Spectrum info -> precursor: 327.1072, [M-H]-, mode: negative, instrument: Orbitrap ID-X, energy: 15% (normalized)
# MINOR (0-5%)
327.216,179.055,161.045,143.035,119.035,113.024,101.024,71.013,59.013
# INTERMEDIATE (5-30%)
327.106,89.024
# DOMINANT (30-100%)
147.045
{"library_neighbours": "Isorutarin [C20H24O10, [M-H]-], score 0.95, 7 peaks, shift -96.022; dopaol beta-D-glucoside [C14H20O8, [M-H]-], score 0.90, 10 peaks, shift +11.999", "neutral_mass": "328.1158", "candidate_formulas": "C10H21ClN4O6 (-1.5 ppm), C9H16ClF3N8 (+1.9 ppm), C10H22FN4O3PS (+3.2 ppm), C15H20O8 (-4.1 ppm), C18H23Cl2F (-4.9 ppm); 31 CHNOPSFCl formulas within 5 ppm", "formula": "C15H20O8", "fragments": "147.045 C9H7O2-; 89.024 C3H5O3-; 59.013 C2H3O2-", "rdbe": "6", "class": "Fatty Acyls / Fatty acyl glycosides", "groups": "ketone; phenol; alcohol; glycoside; benzene ring", "smiles": "O=C(CCOC1OC(CO)C(O)C(O)C1O)c1ccc(O)cc1", "main_family": "Pinaceae"}
